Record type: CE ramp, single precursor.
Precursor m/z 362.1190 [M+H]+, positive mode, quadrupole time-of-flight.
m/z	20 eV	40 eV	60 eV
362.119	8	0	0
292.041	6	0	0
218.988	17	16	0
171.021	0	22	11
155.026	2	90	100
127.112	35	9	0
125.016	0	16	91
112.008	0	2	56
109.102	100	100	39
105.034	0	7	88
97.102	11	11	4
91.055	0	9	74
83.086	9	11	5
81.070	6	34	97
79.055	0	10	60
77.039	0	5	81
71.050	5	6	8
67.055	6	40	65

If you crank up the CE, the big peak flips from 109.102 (C8H13+) to 155.026 (C8H8ClO+).
formula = C16H24ClNO4S
smiles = COc1cc(C)c(S(=O)(=O)NC2CCOC(C(C)C)C2)cc1Cl
name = 5-chloro-4-methoxy-2-methyl-N-[2-(propan-2-yl)oxan-4-yl]benzene-1-sulfonamide
